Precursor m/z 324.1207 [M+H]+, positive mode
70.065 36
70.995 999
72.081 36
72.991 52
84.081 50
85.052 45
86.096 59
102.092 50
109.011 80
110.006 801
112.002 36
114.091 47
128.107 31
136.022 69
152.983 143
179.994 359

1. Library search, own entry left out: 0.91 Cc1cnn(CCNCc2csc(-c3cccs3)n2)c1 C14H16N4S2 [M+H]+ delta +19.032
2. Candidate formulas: C15H21N3OS2 (+2.5 ppm), C11H21N3O6S (-5.2 ppm), C12H19F2N3O3S (+5.9 ppm), C23H14FN (+7.4 ppm); 54 CHNOPSFCl formulas within 10 ppm
3. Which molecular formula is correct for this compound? C15H21N3OS2
4. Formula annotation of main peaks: 179.994 C8H6NS2+; 136.022 C7H6NS+; 114.091 C6H12NO+; 110.006 C5H4NS+; 102.092 C5H12NO+; 86.096 C5H12N+; 85.052 C4H7NO+; 84.081 C5H10N+
5. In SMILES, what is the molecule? CCN1CCOC(CNCc2csc(-c3cccs3)n2)C1
6. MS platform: Bruker timsTOF Pro 2
7. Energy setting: 60 eV
8. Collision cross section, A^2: 167.6
